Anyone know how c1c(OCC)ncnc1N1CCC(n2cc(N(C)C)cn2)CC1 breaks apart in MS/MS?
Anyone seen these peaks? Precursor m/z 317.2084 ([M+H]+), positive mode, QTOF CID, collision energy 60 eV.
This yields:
INTENSE [over 30%] at m/z 124.0512.
MODERATE [5 to 30%] at m/z 178.0978 / 176.0823 / 150.0673 / 134.0604 / 106.0659 / 106.0299 / 96.0321 / 95.0248 / 84.0819 / 79.0304 / 68.0141.
